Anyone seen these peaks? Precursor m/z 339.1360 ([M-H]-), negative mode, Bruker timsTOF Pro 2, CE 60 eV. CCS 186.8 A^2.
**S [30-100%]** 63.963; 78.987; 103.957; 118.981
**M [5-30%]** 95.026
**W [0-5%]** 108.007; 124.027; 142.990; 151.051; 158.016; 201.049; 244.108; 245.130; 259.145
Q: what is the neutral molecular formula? C16H24N2O4S
Predicted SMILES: CS(=O)(=O)Cc1nc(C(=O)NC2CC3CCC2(C)C3(C)C)co1
